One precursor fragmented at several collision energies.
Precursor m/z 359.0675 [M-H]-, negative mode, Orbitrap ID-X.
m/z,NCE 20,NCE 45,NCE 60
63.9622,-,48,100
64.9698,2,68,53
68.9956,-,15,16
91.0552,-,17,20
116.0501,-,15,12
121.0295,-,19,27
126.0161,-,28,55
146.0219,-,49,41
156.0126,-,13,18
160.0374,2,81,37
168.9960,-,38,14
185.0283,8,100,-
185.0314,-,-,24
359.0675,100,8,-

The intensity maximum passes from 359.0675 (C15H14F3N2O3S-) at low energy to 63.9622 (O2S-) at high energy.
Question: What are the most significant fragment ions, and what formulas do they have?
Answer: 168.9960 C7H5O3S-; 160.0374 C7H5F3N-; 156.0126 C6H6NO2S-; 146.0219 C6H3F3N-; 126.0161 C6H2F2N-; 91.0552 C7H7-; 68.9956 CF3-; 64.9698 HO2S-
Question: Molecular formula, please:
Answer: C15H15F3N2O3S
Question: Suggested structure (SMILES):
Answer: C(NS(=O)(=O)c1ccccc1COC)c1cccc(C(F)(F)F)n1
